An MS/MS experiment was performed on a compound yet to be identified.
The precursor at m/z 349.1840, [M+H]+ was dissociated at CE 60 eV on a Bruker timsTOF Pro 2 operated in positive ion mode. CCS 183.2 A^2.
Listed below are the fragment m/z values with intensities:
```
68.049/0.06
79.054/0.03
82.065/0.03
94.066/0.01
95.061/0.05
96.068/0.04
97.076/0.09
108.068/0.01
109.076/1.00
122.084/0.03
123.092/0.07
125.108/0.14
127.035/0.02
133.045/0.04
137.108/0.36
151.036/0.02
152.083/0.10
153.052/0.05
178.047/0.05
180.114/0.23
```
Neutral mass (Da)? 348.1762. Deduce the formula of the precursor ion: C18H23F2N4O+. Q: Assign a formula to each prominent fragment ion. 180.114 C9H14N3O+, 152.083 C7H10N3O+, 125.108 C7H13N2+, 109.076 C6H9N2+, 97.076 C5H9N2+. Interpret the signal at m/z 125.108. C7H13N2+. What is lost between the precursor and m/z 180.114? C9H9F2N. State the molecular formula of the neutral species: C18H22F2N4O. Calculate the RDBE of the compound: 9. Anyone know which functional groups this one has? urea; benzene ring; pyrazole; aryl fluoride. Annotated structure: CCn1nc(C)c(CNC(=O)N2CCc3c(F)cc(F)cc3C2)c1C.
